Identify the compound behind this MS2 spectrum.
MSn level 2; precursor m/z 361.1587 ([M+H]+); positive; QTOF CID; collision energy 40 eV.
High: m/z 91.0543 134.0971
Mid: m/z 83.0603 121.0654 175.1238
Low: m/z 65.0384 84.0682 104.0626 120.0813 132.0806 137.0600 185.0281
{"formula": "C19H24N2O3S", "groups": "methoxy; tertiary amine; sulfonamide; benzene ring; piperazine", "smiles": "COc1cc(C)ccc1S(=O)(=O)N1CCN(Cc2ccccc2)CC1"}
